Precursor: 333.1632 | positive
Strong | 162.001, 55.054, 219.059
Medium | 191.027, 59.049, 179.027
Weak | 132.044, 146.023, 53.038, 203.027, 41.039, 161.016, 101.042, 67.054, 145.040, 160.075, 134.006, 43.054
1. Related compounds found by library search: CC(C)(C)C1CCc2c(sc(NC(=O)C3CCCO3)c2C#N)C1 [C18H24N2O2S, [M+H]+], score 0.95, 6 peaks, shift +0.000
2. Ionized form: [M+H]+
3. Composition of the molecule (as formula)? C18H24N2O2S
4. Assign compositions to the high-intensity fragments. 219.059 C11H11N2OS+, 191.027 C9H7N2OS+, 179.027 C8H7N2OS+, 162.001 C8H4NOS+, 59.049 C3H7O+, 55.054 C4H7+
5. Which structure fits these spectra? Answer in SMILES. CC(C)OCCCn1c(SCC2CC2)nc2ccccc2c1=O
6. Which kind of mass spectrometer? Orbitrap ID-X
7. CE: 60% (normalized)
